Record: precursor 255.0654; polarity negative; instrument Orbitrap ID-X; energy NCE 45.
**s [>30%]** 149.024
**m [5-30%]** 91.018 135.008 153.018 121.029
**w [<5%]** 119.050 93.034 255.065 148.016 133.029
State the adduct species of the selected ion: [M-H]-
Monoisotopic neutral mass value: 256.0736
Empirical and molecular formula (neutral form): C15H12O4
Label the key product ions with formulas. 149.024 C8H5O3-, 135.008 C7H3O3-, 121.029 C7H5O2-, 91.018 C6H3O-
Classify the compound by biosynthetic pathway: Shikimates and Phenylpropanoids; Isoflavonoids; Isoflavanones
Can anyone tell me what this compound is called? s-dihydrodaidzein
Identify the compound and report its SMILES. c1cc(O)ccc1C1COc2cc(O)ccc2C1=O
Anyone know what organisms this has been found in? Pericopsis mooniana, Glycyrrhiza uralensis
